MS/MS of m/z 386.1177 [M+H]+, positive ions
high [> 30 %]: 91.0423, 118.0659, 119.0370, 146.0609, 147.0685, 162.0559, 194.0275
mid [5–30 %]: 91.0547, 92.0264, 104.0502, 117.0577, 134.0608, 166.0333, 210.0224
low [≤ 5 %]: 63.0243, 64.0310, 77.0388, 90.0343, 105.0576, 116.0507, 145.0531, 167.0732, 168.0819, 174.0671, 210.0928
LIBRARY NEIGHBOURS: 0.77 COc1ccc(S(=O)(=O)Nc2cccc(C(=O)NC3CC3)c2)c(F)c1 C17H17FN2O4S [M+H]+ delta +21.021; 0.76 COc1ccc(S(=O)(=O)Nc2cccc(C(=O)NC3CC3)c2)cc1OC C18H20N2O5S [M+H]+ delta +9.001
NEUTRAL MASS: 385.1096
CANDIDATE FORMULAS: C15H26F2NO2PS2 (-1.7 ppm), C13H18F3N3O7 (+1.9 ppm), C19H19N3O4S (+2.1 ppm), C21H20ClNO4 (+6.1 ppm), C12H16FN9O3S (+6.1 ppm); 134 CHNOPSFCl formulas within 10 ppm
FORMULA: C19H19N3O4S
DIAGNOSTIC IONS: 91.0547 = benzyl/tropylium
RDBE: 12
GROUPS: amide, lactam, aniline nitrogen, sulfonamide, benzene ring
SMILES: O=C1CCc2cc(S(=O)(=O)Nc3cccc(C(=O)NC4CC4)c3)ccc2N1
INSTRUMENT: Bruker timsTOF Pro 2
COLLISION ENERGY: 60 eV
CCS: 201.7
